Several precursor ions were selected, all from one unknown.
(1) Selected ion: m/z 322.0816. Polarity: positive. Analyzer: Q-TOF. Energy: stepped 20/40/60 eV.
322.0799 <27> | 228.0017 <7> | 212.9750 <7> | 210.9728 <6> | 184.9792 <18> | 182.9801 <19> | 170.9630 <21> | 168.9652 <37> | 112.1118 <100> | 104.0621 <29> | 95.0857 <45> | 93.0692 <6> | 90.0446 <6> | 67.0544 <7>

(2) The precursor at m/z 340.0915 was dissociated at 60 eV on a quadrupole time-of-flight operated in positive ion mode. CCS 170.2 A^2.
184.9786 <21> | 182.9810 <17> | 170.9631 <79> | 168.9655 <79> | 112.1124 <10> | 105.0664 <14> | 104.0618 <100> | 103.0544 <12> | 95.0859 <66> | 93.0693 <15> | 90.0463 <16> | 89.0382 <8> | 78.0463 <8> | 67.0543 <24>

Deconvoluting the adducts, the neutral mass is 339.0849 from 322.0816 as [M+H-H2O]+; 339.0842 from 340.0915 as [M+H]+.
- MolecularFormula: C16H22BrNO2
- Formula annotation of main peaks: from the [M+H]+ precursor, 182.9810 C8H8Br+, 168.9655 C7H6Br+, 104.0618 C8H8+, 95.0859 C7H11+, 67.0543 C5H7+
- Elucidated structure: O=C(CCc1ccc(Br)cc1)NCC1CCCC(O)C1
- Name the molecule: 3-(4-bromophenyl)-N-[(3-hydroxycyclohexyl)methyl]propanamide
